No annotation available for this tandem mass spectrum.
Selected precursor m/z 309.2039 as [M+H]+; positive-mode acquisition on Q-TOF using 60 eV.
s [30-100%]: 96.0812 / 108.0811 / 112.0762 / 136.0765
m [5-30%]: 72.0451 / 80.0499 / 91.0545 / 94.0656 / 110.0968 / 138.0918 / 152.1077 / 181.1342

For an [M+H]+ ion, the uncharged species has mass 309.2039 - 1.0073 = 308.1966 Da.
10 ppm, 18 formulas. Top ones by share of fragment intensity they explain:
C14H24N6O2 +1.8 ppm, 100%
C11H25FN6O3 -1.9 ppm, 51%
C12H29N4O3P -3.6 ppm, 51%
C9H25ClN10 +4.6 ppm, 38%
C11H28N6O2S -9.2 ppm, 51%
Final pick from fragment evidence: C14H24N6O2, at +1.8 ppm, RDBE 6.
Fragment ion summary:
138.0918 C8H12NO+, loss of C6H13N5O
136.0765 C8H10NO+, loss of C6H15N5O
112.0762 C6H10NO+, loss of C8H15N5O
108.0811 C7H10N+, loss of C7H15N5O2
96.0812 C6H10N+, loss of C8H15N5O2
Identified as 2-{1-[(1-cyclopropyl-1H-1,2,3,4-tetrazol-5-yl)methyl]-3-hydroxypiperidin-3-yl}-N,N-dimethylacetamide (C14H24N6O2); SMILES: CN(C)C(=O)CC1(O)CCCN(Cc2nnnn2C2CC2)C1
